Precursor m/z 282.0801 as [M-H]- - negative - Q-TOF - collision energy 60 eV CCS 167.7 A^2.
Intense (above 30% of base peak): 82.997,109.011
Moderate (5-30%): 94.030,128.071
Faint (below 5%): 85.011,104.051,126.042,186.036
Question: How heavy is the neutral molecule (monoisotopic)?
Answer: 283.0878
Question: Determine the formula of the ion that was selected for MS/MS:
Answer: C13H16NO4S-
Question: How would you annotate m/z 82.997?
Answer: C4H3S-
Question: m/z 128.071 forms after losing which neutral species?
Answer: C7H6O2S
Question: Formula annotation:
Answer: C13H17NO4S
Question: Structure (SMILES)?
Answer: O=C(O)CC(NC(=O)CC1CCCO1)c1cccs1
Question: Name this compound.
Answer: 3-[2-(oxolan-2-yl)acetamido]-3-(thiophen-2-yl)propanoic acid
